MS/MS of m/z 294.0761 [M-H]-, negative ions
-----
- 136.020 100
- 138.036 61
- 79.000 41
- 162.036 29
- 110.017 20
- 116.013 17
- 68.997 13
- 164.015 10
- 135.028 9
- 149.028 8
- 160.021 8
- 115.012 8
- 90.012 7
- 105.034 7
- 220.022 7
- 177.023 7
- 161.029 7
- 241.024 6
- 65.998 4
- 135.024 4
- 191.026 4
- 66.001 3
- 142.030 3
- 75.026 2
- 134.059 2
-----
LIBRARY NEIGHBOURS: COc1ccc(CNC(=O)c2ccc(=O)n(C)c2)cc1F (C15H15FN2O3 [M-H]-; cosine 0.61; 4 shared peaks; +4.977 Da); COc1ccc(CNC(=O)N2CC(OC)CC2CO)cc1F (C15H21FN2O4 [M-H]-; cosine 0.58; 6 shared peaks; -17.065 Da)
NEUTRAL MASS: 295.0832
FORMULA: C12H13F4NO3
FRAGMENTS: 164.015 C8H3FNO2-; 162.036 C9H5FNO-; 138.036 C7H5FNO-; 136.020 C7H3FNO-; 135.028 C5H5F2O2-; 110.017 C6H3FO-; 79.000 C2HF2O-; 68.997 CF3-
RDBE: 5
SMILES: FC(F)(F)COCC(=O)NCc1ccc(OC)c(F)c1
INSTRUMENT: Bruker timsTOF Pro 2
COLLISION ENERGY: 60 eV
CCS: 163.9
